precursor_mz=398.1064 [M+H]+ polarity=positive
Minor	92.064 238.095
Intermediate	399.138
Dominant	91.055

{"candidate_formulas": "C14H25ClN3O4PS (-0.2 ppm), C21H19NO5S (+1.8 ppm), C14H17ClFN9S (-2.3 ppm), C25H19NS2 (+8.1 ppm); 166 CHNOPSFCl formulas within 10 ppm", "formula": "C21H19NO5S", "diagnostic_ions": "91.055 = benzyl/tropylium", "groups": "amide; sulfone; benzene ring", "smiles": "O=C(c1cc2ccccc2oc1=O)N(Cc1ccccc1)C1CCS(=O)(=O)C1", "instrument": "Bruker timsTOF Pro 2", "collision_energy": "20 eV", "ccs": "198.6"}
